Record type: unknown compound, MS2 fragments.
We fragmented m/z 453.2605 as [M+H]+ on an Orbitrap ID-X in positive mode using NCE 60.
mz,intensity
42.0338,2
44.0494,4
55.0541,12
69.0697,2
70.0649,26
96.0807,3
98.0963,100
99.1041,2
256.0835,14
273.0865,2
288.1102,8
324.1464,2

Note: [M+H]+ assumed; M = 453.2605 - 1.0073 = 452.2532 Da.
Filtering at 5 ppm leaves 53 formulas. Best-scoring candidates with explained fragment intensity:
C22H34F2N6S -0.3 ppm, 100%
C24H32N6O3 -0.8 ppm, 100%
C19H35F3N6OS -2.9 ppm, 100%
C18H38Cl2N8O -3.0 ppm, 100%
Rather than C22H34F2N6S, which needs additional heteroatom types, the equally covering C24H32N6O3 is selected (-0.8 ppm, RDBE 12).
Here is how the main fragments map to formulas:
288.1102 C13H14N5O3+, loss of C11H19N
256.0835 C12H10N5O2+, loss of C12H23NO
98.0963 C6H12N+, loss of C18H21N5O3
70.0649 C4H8N+, loss of C20H25N5O3
55.0541 C4H7+, loss of C20H26N6O3
Which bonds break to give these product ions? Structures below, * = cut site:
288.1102 *Oc1ccc(Nc2ncc3c(n2)n(*)c(=O)n3C)c(OC)c1
98.0963 *C1CCN(C)CC1
55.0541 *CCCC*
What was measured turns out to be COc1cc(OC2CCN(C)CC2)ccc1Nc1ncc2c(n1)n(C1CCCC1)c(=O)n2C, i.e. C24H32N6O3.
